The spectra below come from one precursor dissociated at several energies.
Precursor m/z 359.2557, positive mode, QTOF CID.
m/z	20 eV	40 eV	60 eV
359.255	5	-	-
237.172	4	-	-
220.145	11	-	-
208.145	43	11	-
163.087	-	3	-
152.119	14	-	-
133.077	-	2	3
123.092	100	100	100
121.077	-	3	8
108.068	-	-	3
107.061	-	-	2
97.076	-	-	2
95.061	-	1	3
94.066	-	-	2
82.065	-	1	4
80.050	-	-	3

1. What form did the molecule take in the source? [M+H]+
2. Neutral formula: C19H30N6O
3. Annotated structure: CCN1C(=O)CCC(CNC(C)c2cc(C)n(C)n2)C1c1cnn(C)c1
